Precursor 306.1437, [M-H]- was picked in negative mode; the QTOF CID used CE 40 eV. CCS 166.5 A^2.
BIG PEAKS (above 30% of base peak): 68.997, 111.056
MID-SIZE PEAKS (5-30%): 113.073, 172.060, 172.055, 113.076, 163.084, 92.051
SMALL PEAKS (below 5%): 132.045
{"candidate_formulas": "C13H20F3N3O2 (+0.7 ppm), C11H17N9O2 (+1.5 ppm), C10H22ClN7O2 (-4.5 ppm), C13H23F2N3OS (-6.6 ppm), C15H27ClFNS (-8.8 ppm); 21 CHNOPSFCl formulas within 10 ppm", "formula": "C13H20F3N3O2", "fragments": "113.073 C5H9N2O-, 111.056 C5H7N2O-, 68.997 CF3-", "smiles": "CN1CCN(C(=O)NC(C2CCCC2)C(F)(F)F)CC1=O"}
